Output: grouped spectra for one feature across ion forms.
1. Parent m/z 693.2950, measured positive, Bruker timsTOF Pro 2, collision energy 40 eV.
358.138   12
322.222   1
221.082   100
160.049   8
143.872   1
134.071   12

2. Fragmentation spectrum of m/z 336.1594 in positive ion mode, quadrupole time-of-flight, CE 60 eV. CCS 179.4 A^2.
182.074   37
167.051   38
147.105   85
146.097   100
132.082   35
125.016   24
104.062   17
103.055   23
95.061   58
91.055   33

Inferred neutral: 335.1529 from 693.2950 as [2M+Na]+; 335.1521 from 336.1594 as [M+H]+
Question: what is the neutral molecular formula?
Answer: C16H22ClN5O
Question: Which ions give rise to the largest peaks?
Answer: from the [M+H]+ precursor, 182.074 C10H13ClN+; 147.105 C10H13N+; 146.097 C10H12N+; 132.082 C9H10N+; 95.061 C5H7N2+
Question: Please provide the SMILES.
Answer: CN(C)CC(NC(=O)NCc1ccnn1C)c1ccc(Cl)cc1
